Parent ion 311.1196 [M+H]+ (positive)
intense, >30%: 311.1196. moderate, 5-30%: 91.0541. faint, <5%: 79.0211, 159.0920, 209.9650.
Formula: C18H15FN2O2
Precursor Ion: C18H16FN2O2+
Fragments: 91.0541 C7H7+
Smiles: Cc1c(F)cccc1OC(=O)c1cnn(-c2ccccc2)c1C
Instrument: Orbitrap ID-X
Collision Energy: NCE 20%
